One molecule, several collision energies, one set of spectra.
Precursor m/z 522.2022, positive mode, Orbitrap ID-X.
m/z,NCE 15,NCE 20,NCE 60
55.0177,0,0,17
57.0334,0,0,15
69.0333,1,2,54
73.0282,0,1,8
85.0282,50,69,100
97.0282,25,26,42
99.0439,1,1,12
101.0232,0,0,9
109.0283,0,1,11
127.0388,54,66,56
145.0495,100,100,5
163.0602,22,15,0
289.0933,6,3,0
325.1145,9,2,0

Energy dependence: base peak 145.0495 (C6H9O4+) at low CE -> 85.0282 (C4H5O2+) at high CE.
Q: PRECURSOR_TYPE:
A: [M+NH4]+
Q: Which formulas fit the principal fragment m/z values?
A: 163.0602 C6H11O5+, 145.0495 C6H9O4+, 127.0388 C6H7O3+, 109.0283 C6H5O2+, 99.0439 C5H7O2+, 97.0282 C5H5O2+, 85.0282 C4H5O2+, 69.0333 C4H5O+
Q: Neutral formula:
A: C18H32O16
Q: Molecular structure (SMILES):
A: OCC1OC(OC2C(O)C(CO)OC2(CO)OC2OC(CO)C(O)C(O)C2O)C(O)C(O)C1O
Q: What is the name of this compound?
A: Melezitose
